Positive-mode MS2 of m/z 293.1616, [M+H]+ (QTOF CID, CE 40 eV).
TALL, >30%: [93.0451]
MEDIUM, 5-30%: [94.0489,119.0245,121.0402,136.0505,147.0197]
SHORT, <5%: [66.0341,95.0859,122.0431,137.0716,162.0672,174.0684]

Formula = C14H20N4O3
Smiles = CC1(C)CC(NC(=O)Nc2ccc(C(N)=O)nc2)CCO1
